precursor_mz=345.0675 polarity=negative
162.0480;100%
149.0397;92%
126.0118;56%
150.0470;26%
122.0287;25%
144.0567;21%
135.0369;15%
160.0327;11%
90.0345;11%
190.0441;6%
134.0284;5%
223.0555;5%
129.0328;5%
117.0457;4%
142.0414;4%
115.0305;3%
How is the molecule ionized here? [M-H]-. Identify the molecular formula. C15H12ClFN6O. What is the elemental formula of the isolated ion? C15H11ClFN6O-. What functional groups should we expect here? amide; aniline nitrogen; benzene ring; aryl fluoride; aryl chloride. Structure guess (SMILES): O=C(CNc1cc(-n2cnnn2)ccc1F)Nc1ccccc1Cl. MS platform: Bruker timsTOF Pro 2. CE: 40 eV. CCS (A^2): 179.5.
